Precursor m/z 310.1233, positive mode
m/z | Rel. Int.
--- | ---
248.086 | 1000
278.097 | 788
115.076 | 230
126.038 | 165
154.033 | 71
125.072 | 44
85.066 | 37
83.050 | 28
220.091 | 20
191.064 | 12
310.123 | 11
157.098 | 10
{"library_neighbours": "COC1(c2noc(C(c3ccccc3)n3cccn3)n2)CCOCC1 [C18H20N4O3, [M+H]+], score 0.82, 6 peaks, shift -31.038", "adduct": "[M+H]+", "formula": "C14H19N3O3S", "neutral_losses": "CH4O (methanol) to 278.097", "smiles": "CCc1nc(Cc2nc(C3(OC)CCOCC3)no2)cs1", "instrument": "Bruker timsTOF Pro 2", "collision_energy": "20 eV", "ccs": "173.2"}
